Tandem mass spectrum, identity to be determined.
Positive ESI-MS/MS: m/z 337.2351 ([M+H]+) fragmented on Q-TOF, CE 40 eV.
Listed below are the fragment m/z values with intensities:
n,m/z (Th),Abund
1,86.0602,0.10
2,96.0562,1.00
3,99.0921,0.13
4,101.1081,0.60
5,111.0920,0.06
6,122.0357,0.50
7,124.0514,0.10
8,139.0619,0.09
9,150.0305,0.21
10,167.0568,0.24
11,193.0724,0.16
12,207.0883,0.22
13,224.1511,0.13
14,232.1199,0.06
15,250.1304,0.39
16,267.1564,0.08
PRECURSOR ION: C16H29N6O2+
FORMULA: C16H28N6O2
RDBE: 6
GROUPS: amide; tertiary amine; urea; piperazine; pyrazole
SMILES: CCC(CC)NC(=O)Nc1ccn(CC(=O)N2CCN(C)CC2)n1
